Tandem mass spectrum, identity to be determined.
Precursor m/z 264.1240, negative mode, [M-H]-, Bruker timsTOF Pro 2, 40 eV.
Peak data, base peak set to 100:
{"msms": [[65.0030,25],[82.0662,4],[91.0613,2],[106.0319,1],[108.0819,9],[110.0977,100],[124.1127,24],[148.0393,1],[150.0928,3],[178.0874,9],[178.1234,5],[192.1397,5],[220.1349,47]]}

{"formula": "C14H19NO4", "smiles": "CC1CC1CN(C(=O)c1cc(C(=O)O)co1)C(C)C"}
